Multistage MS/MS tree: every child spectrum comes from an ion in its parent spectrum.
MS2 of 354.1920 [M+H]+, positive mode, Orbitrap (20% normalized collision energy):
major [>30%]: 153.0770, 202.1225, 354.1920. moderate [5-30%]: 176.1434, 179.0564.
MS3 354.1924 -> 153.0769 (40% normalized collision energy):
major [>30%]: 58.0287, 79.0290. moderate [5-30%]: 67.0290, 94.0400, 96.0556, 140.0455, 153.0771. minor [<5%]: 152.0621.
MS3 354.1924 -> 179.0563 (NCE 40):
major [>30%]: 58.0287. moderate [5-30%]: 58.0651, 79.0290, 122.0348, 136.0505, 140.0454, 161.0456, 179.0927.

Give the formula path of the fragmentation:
C19H24N5O2+ -(C13H15NO)-> C6H9N4O+
C19H24N5O2+ -(C12H17N)-> C7H7N4O2+
Which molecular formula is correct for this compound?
C19H23N5O2
Title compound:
6-[(2-benzyl-2-methylpyrrolidine-1-carbonyl)amino]-N-methylpyridazine-3-carboxamide
Annotated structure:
CNC(=O)c1ccc(NC(=O)N2CCCC2(C)Cc2ccccc2)nn1
